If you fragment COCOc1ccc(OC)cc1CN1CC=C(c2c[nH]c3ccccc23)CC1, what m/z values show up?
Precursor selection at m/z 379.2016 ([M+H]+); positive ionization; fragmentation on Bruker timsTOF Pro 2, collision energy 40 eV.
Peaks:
181.087 100 C10H13O3+
151.076 90 C9H11O2+
149.060 42 C9H9O2+
121.066 40 C8H9O+
137.060 23 C8H9O2+
178.086 22 C10H12NO2+
153.092 13 C9H13O2+
74.060 6
91.055 5 C7H7+
123.082 4 C8H11O+
136.052 4 C8H8O2+
93.070 2 C7H9+
